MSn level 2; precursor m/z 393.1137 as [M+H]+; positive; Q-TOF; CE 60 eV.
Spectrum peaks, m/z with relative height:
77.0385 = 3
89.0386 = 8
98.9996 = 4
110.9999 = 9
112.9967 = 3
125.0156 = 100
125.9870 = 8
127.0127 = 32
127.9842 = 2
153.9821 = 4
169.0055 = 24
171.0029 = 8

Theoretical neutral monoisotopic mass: 392.1058. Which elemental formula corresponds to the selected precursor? C20H23Cl2N2O2+. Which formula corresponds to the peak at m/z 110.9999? C6H4Cl+. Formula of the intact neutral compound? C20H22Cl2N2O2. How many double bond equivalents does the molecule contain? 10. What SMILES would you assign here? c1(Cl)ccc(CN2CCC(NC(=O)c3cc(Cl)ccc3OC)CC2)cc1. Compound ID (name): 5-chloro-N-{1-[(4-chlorophenyl)methyl]piperidin-4-yl}-2-methoxybenzamide.
